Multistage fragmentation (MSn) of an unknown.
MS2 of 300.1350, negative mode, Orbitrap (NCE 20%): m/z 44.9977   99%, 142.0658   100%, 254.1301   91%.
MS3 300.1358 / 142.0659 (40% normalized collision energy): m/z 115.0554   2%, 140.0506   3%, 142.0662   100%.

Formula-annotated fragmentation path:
C16H18N3O3-, minus C6H10N2O3 gives C10H8N-
1. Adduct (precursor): [M+HCOO]-
2. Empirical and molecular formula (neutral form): C15H17N3O
3. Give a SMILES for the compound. C1CC(NC(=O)Nc2cccc3ccccc23)CN1
